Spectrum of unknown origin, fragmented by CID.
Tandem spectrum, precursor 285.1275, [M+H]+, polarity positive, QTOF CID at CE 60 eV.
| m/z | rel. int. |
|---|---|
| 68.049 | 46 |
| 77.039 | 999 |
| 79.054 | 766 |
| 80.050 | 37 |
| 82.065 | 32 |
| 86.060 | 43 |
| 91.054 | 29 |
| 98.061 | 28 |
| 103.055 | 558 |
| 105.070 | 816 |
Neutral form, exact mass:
284.1195
Determine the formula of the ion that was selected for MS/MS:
C13H21N2O3S+
Assigned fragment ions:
105.070 C8H9+; 103.055 C8H7+; 86.060 C4H8NO+; 82.065 C5H8N+; 80.050 C5H6N+; 77.039 C6H5+; 68.049 C4H6N+
m/z 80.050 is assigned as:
C5H6N+
Fragment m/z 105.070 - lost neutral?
C5H12N2O3S
Write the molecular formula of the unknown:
C13H20N2O3S
RDB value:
5
Report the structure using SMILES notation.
Cc1ccc(S(=O)(=O)N2CCOC(CN)C2)c(C)c1
